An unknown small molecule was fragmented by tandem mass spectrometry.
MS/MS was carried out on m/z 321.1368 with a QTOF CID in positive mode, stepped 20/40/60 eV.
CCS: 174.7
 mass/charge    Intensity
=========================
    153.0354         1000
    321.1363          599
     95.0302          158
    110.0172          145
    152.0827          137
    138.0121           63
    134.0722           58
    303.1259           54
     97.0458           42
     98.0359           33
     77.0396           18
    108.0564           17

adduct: [M+H]+
formula: C15H17FN4O3
smiles: COc1ccc(F)cc1C(=O)NCC1CCC(c2ncn[nH]2)O1
